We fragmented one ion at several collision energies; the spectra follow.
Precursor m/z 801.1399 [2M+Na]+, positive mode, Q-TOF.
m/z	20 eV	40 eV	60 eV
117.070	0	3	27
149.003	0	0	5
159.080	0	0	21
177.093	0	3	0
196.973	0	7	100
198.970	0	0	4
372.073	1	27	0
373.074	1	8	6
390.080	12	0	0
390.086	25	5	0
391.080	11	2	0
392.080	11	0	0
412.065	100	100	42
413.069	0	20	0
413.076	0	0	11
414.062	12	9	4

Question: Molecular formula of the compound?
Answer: C19H19NO4S2
Question: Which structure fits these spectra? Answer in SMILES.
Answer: c1sc2ccccc2c1S(=O)(=O)NC(CCC(=O)O)Cc1ccccc1
